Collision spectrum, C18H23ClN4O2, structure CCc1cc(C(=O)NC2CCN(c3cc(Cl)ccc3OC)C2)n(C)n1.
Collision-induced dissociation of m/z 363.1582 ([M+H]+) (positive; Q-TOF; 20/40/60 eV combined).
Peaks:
363.1590 -- 100 = C18H24ClN4O2+
137.0714 -- 93 = C7H9N2O+
210.0684 -- 21 = C11H13ClNO+
167.0137 -- 12
195.0447 -- 10
154.0058 -- 9 = C7H5ClNO+
194.0371 -- 9 = C10H9ClNO+
170.0373 -- 7 = C8H9ClNO+
155.0134 -- 6
160.0760 -- 3 = C10H10NO+
81.0453 -- 2 = C4H5N2+
104.0500 -- 2 = C7H6N+
